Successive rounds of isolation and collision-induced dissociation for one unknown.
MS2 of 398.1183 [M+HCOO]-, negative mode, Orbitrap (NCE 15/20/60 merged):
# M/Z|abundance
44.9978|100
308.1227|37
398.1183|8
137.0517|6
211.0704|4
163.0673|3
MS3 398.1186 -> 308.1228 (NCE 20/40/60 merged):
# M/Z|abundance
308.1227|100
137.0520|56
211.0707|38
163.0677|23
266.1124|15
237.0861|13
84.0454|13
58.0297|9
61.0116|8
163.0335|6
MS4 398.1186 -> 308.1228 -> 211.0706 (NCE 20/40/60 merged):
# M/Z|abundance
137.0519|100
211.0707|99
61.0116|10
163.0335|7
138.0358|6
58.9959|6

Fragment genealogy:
C17H21FN3O5S- -(C2H2O4)-> C15H19FN3OS- -(C5H7NO)-> C10H12FN2S-
{"formula": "C16H20FN3O3S", "class": "Thiomorpholines", "smiles": "CC(=O)NCC1CN(c2ccc(N3CCSCC3)c(F)c2)C(=O)O1", "name": "Sutezolid"}
